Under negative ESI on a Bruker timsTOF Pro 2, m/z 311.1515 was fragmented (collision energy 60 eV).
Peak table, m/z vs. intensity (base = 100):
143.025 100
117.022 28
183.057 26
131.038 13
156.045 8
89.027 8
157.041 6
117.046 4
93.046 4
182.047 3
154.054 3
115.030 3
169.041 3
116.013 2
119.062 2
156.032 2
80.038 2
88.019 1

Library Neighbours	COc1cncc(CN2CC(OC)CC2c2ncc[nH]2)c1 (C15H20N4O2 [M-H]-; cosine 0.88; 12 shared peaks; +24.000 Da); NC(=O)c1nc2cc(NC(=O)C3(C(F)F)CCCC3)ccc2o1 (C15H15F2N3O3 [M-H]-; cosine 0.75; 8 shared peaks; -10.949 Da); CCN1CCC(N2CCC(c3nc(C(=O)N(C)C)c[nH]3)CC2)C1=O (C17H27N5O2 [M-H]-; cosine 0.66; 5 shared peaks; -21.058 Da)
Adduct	[M-H]-
Neutral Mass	312.1586
Candidate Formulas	C17H20N4O2 (+0.5 ppm), C16H25ClN2O2 (-5.4 ppm), C10H17FN10O (+5.4 ppm), C15H19F3N4 (+8.3 ppm); 31 CHNOPSFCl formulas within 10 ppm
Formula	C17H20N4O2
Precursor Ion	C17H19N4O2-
Smiles	COc1cc(CN2CC(OC)CC2c2ncc[nH]2)ccc1C#N
